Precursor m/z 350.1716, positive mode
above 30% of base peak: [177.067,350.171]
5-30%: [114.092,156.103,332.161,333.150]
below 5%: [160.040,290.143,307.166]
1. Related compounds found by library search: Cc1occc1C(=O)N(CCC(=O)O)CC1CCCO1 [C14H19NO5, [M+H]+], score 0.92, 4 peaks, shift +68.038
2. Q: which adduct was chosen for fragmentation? [M+H]+
3. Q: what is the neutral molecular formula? C17H23N3O5
4. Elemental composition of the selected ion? C17H24N3O5+
5. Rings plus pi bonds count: 8
6. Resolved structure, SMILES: NC(=O)NCc1ccc(C(=O)N(CCC(=O)O)CC2CCCO2)cc1
7. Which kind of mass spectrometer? Bruker timsTOF Pro 2
8. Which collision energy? 20 eV
9. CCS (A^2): 180.2
